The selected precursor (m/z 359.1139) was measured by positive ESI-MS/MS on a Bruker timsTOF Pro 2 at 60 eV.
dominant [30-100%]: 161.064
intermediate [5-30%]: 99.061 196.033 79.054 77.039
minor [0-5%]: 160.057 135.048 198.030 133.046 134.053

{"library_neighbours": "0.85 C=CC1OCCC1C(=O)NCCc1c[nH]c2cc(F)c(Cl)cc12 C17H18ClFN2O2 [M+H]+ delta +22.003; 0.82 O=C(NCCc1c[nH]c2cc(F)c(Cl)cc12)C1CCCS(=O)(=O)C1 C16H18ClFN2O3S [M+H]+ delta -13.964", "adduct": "[M+H]+", "neutral_mass": "358.1060", "candidate_formulas": "C19H22Cl2F2 (-0.1 ppm), C10H12F2N10O3 (+1.2 ppm), C17H18ClF3N2O (+1.8 ppm), C20H14F4N2 (-7.5 ppm); 106 CHNOPSFCl formulas within 10 ppm", "formula": "C17H18ClF3N2O", "precursor_ion": "C17H19ClF3N2O+", "smiles": "O=C(NCCc1c[nH]c2cc(F)c(Cl)cc12)C1CCCC(F)(F)C1"}
